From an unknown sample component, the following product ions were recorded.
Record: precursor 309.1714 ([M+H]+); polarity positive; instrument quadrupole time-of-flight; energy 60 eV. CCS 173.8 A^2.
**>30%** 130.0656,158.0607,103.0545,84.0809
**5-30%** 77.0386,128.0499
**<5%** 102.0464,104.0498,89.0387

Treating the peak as [M+H]+ leaves a neutral of 309.1714 - 1.0073 = 308.1641 Da.
The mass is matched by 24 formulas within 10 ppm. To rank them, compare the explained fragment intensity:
C18H20N4O +1.3 ppm, 100%
C15H21FN4O2 -2.4 ppm, 100%
C16H25N2O2P -4.0 ppm, 100%
C15H24N4OS -9.6 ppm, 100%
C8H18F2N10O +2.6 ppm, 84%
Tied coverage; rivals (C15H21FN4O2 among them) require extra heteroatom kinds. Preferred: C18H20N4O, +1.3 ppm, RDBE 11.
Fragment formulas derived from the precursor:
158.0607 C10H8NO+, loss of C8H13N3
130.0656 C9H8N+, loss of C9H13N3O; indolylmethyl (quinolinium)
128.0499 C9H6N+, loss of C9H15N3O
84.0809 C5H10N+, loss of C13H11N3O
77.0386 C6H5+, loss of C12H16N4O; phenyl
Candidate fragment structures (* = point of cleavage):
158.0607 *C(=O)c1c(C)[nH]c2ccccc12
130.0656 *c1c(C)[nH]c2ccccc12
128.0499 *c1c(C)[nH]c2ccccc12
84.0809 *CC1CCCN1*
Structure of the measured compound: 2-methyl-3-{2-[(1H-pyrazol-1-yl)methyl]pyrrolidine-1-carbonyl}-1H-indole, C18H20N4O, Cc1[nH]c2ccccc2c1C(=O)N1CCCC1Cn1cccn1.
